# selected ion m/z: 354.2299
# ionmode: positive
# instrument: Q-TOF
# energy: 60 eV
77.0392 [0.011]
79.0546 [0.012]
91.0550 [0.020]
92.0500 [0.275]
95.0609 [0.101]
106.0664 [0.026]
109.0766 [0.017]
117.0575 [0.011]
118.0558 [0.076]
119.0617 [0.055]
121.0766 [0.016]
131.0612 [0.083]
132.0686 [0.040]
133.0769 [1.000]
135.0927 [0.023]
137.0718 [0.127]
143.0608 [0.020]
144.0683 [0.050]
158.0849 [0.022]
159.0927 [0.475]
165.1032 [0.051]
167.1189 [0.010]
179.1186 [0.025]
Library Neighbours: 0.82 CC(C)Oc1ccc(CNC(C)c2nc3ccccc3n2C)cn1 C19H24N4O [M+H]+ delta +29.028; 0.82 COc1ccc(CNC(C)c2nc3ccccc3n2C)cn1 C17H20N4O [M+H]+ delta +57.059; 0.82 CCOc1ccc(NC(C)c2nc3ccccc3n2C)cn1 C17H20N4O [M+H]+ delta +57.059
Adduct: [M+H]+
Neutral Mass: 353.2216
Candidate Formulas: C18H32N3O2P (-1.7 ppm), C20H27N5O (+3.0 ppm), C15H33FN3O3P (-4.9 ppm), C17H37ClNO2P (-6.9 ppm), C14H32FN5O2S (-9.8 ppm); 22 CHNOPSFCl formulas within 10 ppm
Formula: C20H27N5O
Precursor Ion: C20H28N5O+
Smiles: CC(NCC1CCCOC1c1ccnn1C)c1nc2ccccc2n1C
